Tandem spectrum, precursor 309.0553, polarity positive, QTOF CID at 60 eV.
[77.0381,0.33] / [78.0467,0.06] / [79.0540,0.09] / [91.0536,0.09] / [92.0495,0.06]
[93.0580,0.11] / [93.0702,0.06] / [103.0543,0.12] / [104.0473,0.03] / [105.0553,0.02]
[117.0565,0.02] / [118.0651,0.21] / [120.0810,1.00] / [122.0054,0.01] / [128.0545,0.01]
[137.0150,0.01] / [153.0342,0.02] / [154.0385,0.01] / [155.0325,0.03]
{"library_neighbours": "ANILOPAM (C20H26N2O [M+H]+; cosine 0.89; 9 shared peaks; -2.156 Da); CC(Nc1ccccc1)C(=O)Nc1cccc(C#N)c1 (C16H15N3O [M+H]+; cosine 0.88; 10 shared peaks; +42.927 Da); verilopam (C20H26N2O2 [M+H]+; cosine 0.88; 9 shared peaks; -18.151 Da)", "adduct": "[M+H]+", "formula": "C15H14Cl2N2O", "precursor_ion": "C15H15Cl2N2O+", "fragments": "120.0810 C8H10N+; 118.0651 C8H8N+; 103.0543 C8H7+; 93.0580 C6H7N+; 91.0536 C7H7+; 79.0540 C6H7+; 78.0467 C6H6+; 77.0381 C6H5+", "diagnostic_ions": "77.0381 = phenyl", "smiles": "CC(Nc1ccccc1)C(=O)Nc1ccc(Cl)cc1Cl", "name": "N-(2,4-dichlorophenyl)-2-(phenylamino)propanamide"}
